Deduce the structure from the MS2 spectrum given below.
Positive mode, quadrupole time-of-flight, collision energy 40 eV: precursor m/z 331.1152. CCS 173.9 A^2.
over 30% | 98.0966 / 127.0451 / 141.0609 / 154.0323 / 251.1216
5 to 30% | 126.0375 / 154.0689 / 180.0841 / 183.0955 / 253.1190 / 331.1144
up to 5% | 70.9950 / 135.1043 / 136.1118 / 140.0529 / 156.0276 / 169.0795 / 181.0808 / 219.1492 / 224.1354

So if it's [M+H]+, the molecule itself is 331.1152 - 1.0073 = 330.1079 Da.
Formula: C14H22N2O3S2, +2.2 ppm, RDBE 5 (one of 69 candidates at 10 ppm).
Given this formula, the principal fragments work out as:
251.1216 C13H19N2OS+, loss of CH4O2S
183.0955 C9H15N2S+, loss of C5H8O3S
181.0808 C9H13N2S+, loss of C5H10O3S
169.0795 C8H13N2S+, loss of C6H10O3S
154.0323 C7H8NOS+, loss of C7H15NO2S
127.0451 C6H9NS+, loss of C8H14NO3S
126.0375 C6H8NS+, loss of C8H15NO3S
98.0966 C6H12N+, loss of C8H11NO3S2
Substructure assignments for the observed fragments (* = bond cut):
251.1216 *C1CCCN(C(=O)c2sc(CC)nc2C)CC1
154.0323 *C(=O)c1sc(CC)nc1C
127.0451 *c1sc(CC)nc1C
126.0375 *c1sc(CC)nc1C
The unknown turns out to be 1-(2-ethyl-4-methyl-1,3-thiazole-5-carbonyl)-4-methanesulfonylazepane; its formula is C14H22N2O3S2 and its SMILES is CCc1nc(C)c(C(=O)N2CCCC(S(C)(=O)=O)CC2)s1.
